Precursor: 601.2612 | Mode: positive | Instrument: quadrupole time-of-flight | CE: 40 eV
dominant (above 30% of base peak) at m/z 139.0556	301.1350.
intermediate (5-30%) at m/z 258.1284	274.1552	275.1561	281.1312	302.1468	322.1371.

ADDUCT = [2M+H]+
FORMULA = C17H17FN2O2
FRAGMENTS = 301.1350 C17H18FN2O2+, 258.1284 C16H17FNO+, 139.0556 C8H8FO+
SMILES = COc1ccc(F)c(CNc2ccc3c(c2)C(=O)NCC3)c1
